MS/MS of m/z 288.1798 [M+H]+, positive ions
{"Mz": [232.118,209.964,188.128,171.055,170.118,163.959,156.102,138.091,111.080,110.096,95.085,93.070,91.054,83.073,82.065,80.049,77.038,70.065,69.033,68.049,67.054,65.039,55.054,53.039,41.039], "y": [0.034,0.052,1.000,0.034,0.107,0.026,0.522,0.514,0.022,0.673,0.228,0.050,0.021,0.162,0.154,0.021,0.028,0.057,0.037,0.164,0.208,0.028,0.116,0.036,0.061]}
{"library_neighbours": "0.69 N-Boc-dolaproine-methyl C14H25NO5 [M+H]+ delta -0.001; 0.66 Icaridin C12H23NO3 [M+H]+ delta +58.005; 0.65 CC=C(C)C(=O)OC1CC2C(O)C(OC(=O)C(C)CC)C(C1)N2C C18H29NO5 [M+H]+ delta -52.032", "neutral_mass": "287.1733", "formula": "C14H25NO5", "neutral_losses": "C5H8O2 (a Boc group, as isobutene + CO2) to 188.128", "smiles": "COC(C(C)C(=O)O)C1CCCN1C(=O)OC(C)(C)C", "instrument": "Orbitrap ID-X, MSn scans merged into one pseudo-MS2", "collision_energy": "merged NCE 20/30/40/60"}
